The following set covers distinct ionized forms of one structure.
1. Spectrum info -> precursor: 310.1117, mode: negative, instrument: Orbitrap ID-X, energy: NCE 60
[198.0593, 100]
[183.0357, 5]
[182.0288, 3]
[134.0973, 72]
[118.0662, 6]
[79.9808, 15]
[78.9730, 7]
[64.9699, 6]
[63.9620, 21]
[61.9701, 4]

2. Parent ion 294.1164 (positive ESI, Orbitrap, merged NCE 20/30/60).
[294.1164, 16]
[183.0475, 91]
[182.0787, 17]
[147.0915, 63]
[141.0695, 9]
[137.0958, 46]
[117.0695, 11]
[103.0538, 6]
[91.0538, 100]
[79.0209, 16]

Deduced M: 311.1190 from 310.1117 as [M-H]-; 311.1197 from 294.1164 as [M+H-H2O]+.
1. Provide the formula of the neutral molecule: C15H21NO4S
2. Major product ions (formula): from the [M+H-H2O]+ precursor, 183.0475 C9H11O2S+; 117.0695 C9H9+; 103.0538 C8H7+; 91.0538 C7H7+
3. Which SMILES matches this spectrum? CC(C)c1ccc(S(=O)(=O)NC2CCC(C(=O)O)C2)cc1
